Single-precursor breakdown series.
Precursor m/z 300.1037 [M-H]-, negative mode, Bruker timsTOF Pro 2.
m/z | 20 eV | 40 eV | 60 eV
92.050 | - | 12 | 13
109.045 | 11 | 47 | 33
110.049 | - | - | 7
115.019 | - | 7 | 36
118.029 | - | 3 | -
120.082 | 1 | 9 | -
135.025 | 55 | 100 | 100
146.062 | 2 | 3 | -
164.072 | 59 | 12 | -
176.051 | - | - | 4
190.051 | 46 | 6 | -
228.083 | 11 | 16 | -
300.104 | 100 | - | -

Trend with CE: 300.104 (C17H15FNO3-) dominant early, 135.025 (C8H4FO-) dominant late.
{"formula": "C17H16FNO3", "smiles": "O=C(O)CCc1ccc(NC(=O)Cc2cccc(F)c2)cc1"}
